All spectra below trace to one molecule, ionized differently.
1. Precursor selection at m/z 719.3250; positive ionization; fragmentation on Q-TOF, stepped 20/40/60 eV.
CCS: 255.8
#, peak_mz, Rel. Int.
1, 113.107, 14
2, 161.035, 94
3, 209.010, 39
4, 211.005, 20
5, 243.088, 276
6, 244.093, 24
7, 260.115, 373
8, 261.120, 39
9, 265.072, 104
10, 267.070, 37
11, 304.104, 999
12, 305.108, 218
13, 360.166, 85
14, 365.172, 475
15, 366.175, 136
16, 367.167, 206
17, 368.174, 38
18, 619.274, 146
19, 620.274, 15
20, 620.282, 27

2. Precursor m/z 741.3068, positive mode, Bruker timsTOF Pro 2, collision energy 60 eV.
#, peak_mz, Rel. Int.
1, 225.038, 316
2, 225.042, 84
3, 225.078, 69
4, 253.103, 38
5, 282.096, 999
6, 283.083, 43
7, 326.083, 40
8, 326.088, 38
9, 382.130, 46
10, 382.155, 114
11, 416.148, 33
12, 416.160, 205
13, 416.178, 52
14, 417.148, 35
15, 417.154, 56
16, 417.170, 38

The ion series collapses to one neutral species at 359.1589 from 719.3250 as [2M+H]+; 359.1588 from 741.3068 as [2M+Na]+.
1. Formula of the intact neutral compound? C17H21N5O4
2. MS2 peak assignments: from the [2M+H]+ precursor, 360.166 C17H22N5O4+, 304.104 C13H14N5O4+, 260.115 C12H14N5O2+, 243.088 C12H11N4O2+
3. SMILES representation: CC(C)(C)OC(=O)NC(C)(C)c1noc(-c2cccc3[nH]c(=O)[nH]c23)n1
4. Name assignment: tert-butyl N-{2-[5-(2-oxo-2,3-dihydro-1H-1,3-benzodiazol-4-yl)-1,2,4-oxadiazol-3-yl]propan-2-yl}carbamate
